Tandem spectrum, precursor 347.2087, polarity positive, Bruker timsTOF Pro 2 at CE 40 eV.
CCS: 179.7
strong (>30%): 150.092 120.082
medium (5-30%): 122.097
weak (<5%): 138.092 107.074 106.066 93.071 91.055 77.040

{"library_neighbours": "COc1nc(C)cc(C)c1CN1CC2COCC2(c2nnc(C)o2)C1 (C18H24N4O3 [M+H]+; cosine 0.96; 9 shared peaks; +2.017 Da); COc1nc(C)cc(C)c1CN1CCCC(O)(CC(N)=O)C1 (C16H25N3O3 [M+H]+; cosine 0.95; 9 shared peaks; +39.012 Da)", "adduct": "[M+H]+", "formula": "C18H26N4O3", "fragments": "150.092 C9H12NO+, 122.097 C8H12N+, 120.082 C8H10N+, 107.074 C7H9N+", "smiles": "COc1nc(C)cc(C)c1CN1CCCC(O)(Cc2nc(C)no2)C1"}
